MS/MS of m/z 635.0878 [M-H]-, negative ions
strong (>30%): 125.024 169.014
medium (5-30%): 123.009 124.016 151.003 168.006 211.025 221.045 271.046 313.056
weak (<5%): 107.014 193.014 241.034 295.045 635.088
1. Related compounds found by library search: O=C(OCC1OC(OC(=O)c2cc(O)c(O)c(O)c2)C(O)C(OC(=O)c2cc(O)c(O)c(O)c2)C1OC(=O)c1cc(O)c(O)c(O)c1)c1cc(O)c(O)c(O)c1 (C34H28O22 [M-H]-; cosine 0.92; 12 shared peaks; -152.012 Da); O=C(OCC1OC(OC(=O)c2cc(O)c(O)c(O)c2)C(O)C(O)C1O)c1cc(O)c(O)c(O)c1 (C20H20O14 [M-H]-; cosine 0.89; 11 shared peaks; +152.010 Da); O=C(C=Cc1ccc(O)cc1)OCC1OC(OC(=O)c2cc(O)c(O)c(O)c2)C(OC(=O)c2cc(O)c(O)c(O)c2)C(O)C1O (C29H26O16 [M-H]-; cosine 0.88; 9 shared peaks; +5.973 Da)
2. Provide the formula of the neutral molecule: C27H24O18
3. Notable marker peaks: 169.014 = gallate
4. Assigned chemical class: Phenylpropanoids and polyketides > Tannins
5. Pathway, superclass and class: Shikimates and Phenylpropanoids / Phenolic acids (C6-C1) / Gallotannins
6. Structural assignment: O=C(OCC1OC(OC(=O)c2cc(O)c(O)c(O)c2)C(O)C(OC(=O)c2cc(O)c(O)c(O)c2)C1O)c1cc(O)c(O)c(O)c1
7. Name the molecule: 1,3,6-Tris-o-(3,4,5-trihydroxybenzoyl)hexopyranose
8. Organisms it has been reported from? Euphorbia lunulata, Euphorbia fischeriana, Euphorbia fischeri
9. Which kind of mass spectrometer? Orbitrap ID-X
10. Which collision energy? merged NCE 20/45/60
